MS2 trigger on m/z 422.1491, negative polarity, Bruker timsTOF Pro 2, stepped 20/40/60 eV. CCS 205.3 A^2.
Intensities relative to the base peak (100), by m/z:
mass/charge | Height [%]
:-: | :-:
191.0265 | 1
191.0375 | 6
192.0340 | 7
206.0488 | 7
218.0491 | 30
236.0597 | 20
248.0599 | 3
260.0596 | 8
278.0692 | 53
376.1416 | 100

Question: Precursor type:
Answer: [M+HCOO]-
Question: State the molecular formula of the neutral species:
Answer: C19H24ClN3O3
Question: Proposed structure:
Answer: c1cc(-c2cc(NC(=O)CC3(O)CCCCC3)n(CCO)n2)ccc1Cl
